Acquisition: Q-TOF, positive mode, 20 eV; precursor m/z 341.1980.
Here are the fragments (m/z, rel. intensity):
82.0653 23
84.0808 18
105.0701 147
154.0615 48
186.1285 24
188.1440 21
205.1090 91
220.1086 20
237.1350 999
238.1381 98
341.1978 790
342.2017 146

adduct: [M+H]+
neutral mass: 340.1899
precursor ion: C19H25N4O2+
fragments: 237.1350 C11H17N4O2+, 205.1090 C10H13N4O+, 154.0615 C6H8N3O2+, 105.0701 C8H9+
formula: C19H24N4O2
rdbe: 10
groups: ester, methoxy, tertiary amine, aniline nitrogen, benzene ring, piperidine
smiles: COC(=O)c1ccc(NC2CCN(C(C)c3ccccc3)CC2)nn1
